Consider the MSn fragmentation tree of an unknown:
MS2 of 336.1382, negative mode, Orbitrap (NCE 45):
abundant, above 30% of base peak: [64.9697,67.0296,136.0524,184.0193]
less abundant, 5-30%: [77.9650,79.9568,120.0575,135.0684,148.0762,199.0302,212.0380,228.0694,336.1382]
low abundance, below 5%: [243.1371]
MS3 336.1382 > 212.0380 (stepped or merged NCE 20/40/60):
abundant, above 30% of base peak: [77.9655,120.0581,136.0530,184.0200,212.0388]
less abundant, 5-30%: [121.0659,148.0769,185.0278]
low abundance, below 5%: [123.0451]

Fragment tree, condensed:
C16H22N3O3S- -(C7H12N2)-> C9H10NO3S-
1. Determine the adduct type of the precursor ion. [M-H]-
2. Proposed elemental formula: C16H23N3O3S
3. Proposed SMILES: CCOc1ccc(S(=O)(=O)NCCCn2ccnc2)c(C)c1C
4. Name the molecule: 4-ethoxy-N-[3-(1H-imidazol-1-yl)propyl]-2,3-dimethylbenzene-1-sulfonamide
